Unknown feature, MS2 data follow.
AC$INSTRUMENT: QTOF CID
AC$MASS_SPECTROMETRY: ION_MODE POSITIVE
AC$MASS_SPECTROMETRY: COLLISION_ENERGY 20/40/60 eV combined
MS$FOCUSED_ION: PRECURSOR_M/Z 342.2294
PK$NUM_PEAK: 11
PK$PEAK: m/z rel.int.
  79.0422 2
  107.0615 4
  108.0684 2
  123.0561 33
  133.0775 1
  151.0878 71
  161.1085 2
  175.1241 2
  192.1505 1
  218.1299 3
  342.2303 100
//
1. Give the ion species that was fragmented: [M+H]+
2. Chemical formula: C19H27N5O
3. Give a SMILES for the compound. CCn1nc(C)c(C(=O)NCC2CCN(c3ccncc3)CC2)c1C
